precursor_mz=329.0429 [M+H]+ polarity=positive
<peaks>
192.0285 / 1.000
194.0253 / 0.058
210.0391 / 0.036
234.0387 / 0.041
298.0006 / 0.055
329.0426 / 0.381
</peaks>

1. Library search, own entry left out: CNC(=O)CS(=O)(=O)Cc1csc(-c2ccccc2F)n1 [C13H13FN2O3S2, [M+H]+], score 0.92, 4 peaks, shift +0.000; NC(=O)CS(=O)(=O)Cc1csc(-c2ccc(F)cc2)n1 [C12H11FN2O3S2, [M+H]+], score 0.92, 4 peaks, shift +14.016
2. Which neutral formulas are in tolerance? C13H10F6OS (-0.1 ppm), C15H8F4O4 (-0.8 ppm), C13H13FN2O3S2 (+1.4 ppm), C10H6F2N6O5 (-3.5 ppm); 112 CHNOPSFCl formulas within 10 ppm
3. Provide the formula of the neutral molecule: C13H13FN2O3S2
4. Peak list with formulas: 298.0006 C12H9FNO3S2+; 192.0285 C10H7FNS+
5. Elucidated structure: N(C)C(=O)CS(=O)(=O)Cc1csc(-c2ccc(F)cc2)n1
6. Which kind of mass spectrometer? Bruker timsTOF Pro 2
7. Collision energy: 20 eV
8. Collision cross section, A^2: 168.1
